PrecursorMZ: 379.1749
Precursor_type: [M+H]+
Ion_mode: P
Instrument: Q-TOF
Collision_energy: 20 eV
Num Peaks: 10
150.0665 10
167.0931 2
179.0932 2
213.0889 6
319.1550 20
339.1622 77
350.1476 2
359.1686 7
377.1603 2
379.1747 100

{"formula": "C19H21F3N4O", "smiles": "CC1(c2ccc(C(F)(F)F)cc2)CCCN1C(=O)c1[nH]nc2c1CNCC2"}
